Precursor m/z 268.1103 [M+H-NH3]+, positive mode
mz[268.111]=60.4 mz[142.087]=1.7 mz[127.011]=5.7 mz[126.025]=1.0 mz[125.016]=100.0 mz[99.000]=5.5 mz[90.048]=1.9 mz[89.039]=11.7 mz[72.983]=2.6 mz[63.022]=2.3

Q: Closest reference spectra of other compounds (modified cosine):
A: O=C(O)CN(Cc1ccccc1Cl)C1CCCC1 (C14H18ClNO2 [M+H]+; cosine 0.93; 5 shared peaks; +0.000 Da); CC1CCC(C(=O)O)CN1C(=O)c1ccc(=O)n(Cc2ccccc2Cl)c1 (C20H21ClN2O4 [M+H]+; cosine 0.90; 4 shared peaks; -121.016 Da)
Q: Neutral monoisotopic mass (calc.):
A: 284.1292
Q: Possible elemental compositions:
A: C14H21ClN2O2 (+1.5 ppm), C10H14F2N8 (-4.8 ppm), C12H17F5N2 (-5.7 ppm), C9H21FN4O3S (-8.0 ppm); 25 CHNOPSFCl formulas within 10 ppm
Q: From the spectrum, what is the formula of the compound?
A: C14H21ClN2O2
Q: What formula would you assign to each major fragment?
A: 125.016 C7H6Cl+; 89.039 C7H5+
Q: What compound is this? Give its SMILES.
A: O=C(CC(CN)CO)N(CC)Cc1ccccc1Cl
Q: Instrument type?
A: Bruker timsTOF Pro 2
Q: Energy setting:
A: 20/40/60 eV combined
Q: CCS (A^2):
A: 155.2
